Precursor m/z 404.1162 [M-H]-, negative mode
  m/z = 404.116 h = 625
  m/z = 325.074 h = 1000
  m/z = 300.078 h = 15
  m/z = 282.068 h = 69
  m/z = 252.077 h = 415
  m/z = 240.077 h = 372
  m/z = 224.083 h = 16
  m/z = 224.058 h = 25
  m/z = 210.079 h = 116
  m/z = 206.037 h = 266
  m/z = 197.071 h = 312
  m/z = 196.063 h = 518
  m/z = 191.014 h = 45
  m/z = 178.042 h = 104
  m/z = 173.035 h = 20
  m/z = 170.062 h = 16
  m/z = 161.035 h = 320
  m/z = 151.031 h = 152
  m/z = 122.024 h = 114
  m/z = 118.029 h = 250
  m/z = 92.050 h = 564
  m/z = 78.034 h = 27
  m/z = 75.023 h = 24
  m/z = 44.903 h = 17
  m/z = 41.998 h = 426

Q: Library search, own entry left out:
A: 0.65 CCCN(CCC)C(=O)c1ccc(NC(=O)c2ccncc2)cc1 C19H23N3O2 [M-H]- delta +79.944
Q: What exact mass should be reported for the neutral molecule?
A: 405.1244
Q: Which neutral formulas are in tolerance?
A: C13H18ClF2N9O2 (-1.3 ppm), C23H20ClN3O2 (-2.3 ppm), C12H21F6NO7 (+3.1 ppm), C16H24F5NOS2 (+3.8 ppm); 76 CHNOPSFCl formulas within 5 ppm
Q: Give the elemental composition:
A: C23H20ClN3O2
Q: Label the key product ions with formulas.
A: 325.074 C18H14ClN2O2-, 252.077 C14H10N3O2-, 240.077 C13H10N3O2-, 197.071 C12H9N2O-, 161.035 C8H5N2O2-, 118.029 C7H4NO-, 92.050 C6H6N-, 41.998 CNO-
Q: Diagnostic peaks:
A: 41.998 = cyanate
Q: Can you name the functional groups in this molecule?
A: amide; benzene ring; pyridine; aryl chloride
Q: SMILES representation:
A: O=C(NCC1(c2ccc(Cl)cc2)CC1)c1ccc(NC(=O)c2ccncc2)cc1
Q: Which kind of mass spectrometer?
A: Orbitrap ID-X
Q: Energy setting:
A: NCE 45%
